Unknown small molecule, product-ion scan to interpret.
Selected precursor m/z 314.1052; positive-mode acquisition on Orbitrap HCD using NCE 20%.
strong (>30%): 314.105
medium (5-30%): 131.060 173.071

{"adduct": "[M+H]+", "fragments": "173.071 C10H9N2O+, 131.060 C8H7N2+", "formula": "C17H16ClN3O", "groups": "amide, benzene ring, imidazole, aryl chloride", "smiles": "Cc1ccc(NC(=O)CCc2ccc3nc[nH]c3c2)cc1Cl", "name": "3-(1H-1,3-BENZODIAZOL-5-YL)-N-(3-CHLORO-4-METHYLPHENYL)PROPANAMIDE"}
